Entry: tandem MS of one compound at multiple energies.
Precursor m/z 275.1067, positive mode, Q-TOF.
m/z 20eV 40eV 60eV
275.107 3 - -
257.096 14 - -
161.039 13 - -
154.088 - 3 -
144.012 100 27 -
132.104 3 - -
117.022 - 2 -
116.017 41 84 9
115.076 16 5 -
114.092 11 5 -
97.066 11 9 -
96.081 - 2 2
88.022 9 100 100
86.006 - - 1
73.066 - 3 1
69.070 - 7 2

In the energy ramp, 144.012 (C5H6NO2S+) starts as the base peak and 88.022 (C3H6NS+) ends as it.
1. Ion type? [M+H]+
2. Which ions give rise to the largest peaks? 257.096 C11H17N2O3S+, 161.039 C5H9N2O2S+, 144.012 C5H6NO2S+, 116.017 C4H6NOS+, 115.076 C6H11O2+, 114.092 C6H12NO+, 97.066 C6H9O+, 88.022 C3H6NS+
3. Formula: C11H18N2O4S
4. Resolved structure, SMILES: CC(C)(CCC(=O)O)NC(=O)CN1CSCC1=O
